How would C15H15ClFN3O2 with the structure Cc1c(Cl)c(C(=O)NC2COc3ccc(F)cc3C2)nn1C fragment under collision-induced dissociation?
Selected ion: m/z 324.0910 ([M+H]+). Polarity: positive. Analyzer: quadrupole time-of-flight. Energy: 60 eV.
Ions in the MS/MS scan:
strong (>30%): 157.0169 [C6H6ClN2O+]
medium (5-30%): 77.0394 87.9957 103.0547 [C8H7+]
weak (<5%): 123.0610 [C8H8F+]
